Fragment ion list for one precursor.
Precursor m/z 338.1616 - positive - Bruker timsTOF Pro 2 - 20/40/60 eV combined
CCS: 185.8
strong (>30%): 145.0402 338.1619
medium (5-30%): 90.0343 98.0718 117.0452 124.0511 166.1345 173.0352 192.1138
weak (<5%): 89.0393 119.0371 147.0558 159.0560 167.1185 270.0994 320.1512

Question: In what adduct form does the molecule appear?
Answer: [M+H]+
Question: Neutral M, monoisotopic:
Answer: 337.1539
Question: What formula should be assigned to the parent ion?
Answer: C18H20N5O2+
Question: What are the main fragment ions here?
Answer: 173.0352 C9H5N2O2+; 166.1345 C9H16N3+; 145.0402 C8H5N2O+
Question: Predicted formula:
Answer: C18H19N5O2
Question: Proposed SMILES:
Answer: Cn1nc(C2CCCC2)cc1NC(=O)c1n[nH]c2ccccc2c1=O
